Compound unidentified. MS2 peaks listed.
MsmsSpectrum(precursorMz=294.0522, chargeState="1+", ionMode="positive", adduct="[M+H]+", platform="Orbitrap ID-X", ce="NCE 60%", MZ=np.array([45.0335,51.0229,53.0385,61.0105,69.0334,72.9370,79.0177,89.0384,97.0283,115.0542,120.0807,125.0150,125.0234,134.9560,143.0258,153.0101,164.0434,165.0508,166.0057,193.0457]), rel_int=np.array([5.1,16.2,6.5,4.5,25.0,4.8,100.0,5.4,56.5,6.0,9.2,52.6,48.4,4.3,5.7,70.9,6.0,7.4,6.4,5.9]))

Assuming [M+H]+, what neutral mass results? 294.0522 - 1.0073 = 293.0449 Da.
Mass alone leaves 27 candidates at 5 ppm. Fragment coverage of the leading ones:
C13H12NO5P -1.3 ppm, 91%
C8H13ClN5O3P +1.6 ppm, 93%
C14H12ClNO4 -1.9 ppm, 93%
Although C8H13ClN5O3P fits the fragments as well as C14H12ClNO4 does, the formula is C14H12ClNO4 (-1.9 ppm, RDBE 9).
So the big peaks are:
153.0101 C8H6ClO+, loss of C6H7NO3
125.0234 C6H5O3+, loss of C8H8ClNO
125.0150 C7H6Cl+, loss of C7H7NO4; chlorobenzyl
97.0283 C5H5O2+, loss of C9H8ClNO2
79.0177 C5H3O+, loss of C9H10ClNO3
69.0334 C4H5O+, loss of C10H8ClNO3
51.0229 C4H3+, loss of C10H10ClNO4
Substructure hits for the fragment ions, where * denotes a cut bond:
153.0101 *C(=O)c1ccc(Cl)cc1C
125.0234 *Cc1ccc(C(=O)O)o1
125.0150 *c1ccc(Cl)cc1C
97.0283 *C(=O)c1ccc(*)o1
So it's Cc1cc(Cl)ccc1C(=O)NCc1ccc(C(=O)O)o1, which fits C14H12ClNO4.
